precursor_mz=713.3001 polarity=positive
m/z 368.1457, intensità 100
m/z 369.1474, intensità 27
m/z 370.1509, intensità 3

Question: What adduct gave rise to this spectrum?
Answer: [2M+Na]+
Question: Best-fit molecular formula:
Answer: C17H22F3NO3
Question: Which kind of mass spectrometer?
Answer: Bruker timsTOF Pro 2
Question: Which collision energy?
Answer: 20 eV
Question: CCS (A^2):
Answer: 261.7
